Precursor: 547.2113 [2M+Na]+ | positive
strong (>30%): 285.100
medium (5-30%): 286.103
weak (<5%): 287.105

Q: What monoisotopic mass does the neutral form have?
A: 262.1106
Q: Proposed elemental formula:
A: C17H14N2O
Q: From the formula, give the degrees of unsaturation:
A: 12
Q: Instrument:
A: Bruker timsTOF Pro 2
Q: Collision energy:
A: 40 eV
Q: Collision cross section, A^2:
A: 235.1
